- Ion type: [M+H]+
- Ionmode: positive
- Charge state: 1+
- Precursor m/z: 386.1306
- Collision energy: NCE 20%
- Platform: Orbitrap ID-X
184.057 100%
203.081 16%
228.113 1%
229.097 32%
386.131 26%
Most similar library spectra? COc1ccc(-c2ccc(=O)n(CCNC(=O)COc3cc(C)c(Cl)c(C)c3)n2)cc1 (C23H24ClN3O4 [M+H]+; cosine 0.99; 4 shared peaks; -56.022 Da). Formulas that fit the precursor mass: C16H21F5NO2P (+0.8 ppm), C20H17F2N3O3 (-1.2 ppm), C11H23ClF3N3O6 (+1.5 ppm); 62 CHNOPSFCl formulas within 5 ppm. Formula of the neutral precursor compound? C20H17F2N3O3. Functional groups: amide, methoxy, benzene ring, aryl fluoride. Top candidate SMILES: C(CNC(=O)c1c(F)cccc1F)n1nc(-c2ccc(OC)cc2)ccc1=O.
